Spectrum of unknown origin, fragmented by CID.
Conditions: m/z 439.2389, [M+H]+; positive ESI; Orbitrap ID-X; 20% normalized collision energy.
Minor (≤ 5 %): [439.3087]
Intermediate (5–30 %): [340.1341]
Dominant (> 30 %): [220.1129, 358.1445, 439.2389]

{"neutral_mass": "438.2319", "fragments": "358.1445 C23H20NO3+; 340.1341 C20H19FNO3+; 220.1129 C13H15FNO+", "formula": "C26H31FN2O3", "smiles": "CC1CCN(C(=O)c2ccc(OCC3CCCN(C(=O)c4ccccc4F)C3)cc2)CC1", "name": "1-(2-FLUOROBENZOYL)-3-{[4-(4-METHYLPIPERIDINE-1-CARBONYL)PHENOXY]METHYL}PIPERIDINE"}
